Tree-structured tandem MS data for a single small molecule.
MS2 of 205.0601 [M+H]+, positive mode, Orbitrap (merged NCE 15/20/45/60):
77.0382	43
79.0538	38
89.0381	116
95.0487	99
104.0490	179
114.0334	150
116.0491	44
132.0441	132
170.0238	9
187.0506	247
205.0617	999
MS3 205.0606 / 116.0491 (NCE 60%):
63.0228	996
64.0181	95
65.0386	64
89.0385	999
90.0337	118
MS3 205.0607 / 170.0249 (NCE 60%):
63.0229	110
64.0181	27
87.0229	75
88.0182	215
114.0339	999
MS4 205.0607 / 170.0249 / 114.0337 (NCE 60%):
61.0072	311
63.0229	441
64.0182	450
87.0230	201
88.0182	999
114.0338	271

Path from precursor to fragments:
C10H9N2O3+, minus C2H3NO3 gives C8H6N+
C10H9N2O3+, minus H5NO gives C10H4NO2+, minus C2O2 gives C8H4N+
{"formula": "C10H8N2O3", "name": "5-oxo-4-phenyl-4,5-dihydro-1H-pyrazole-3-carboxylic acid", "smiles": "O=C(O)C1=NNC(=O)C1c1ccccc1"}
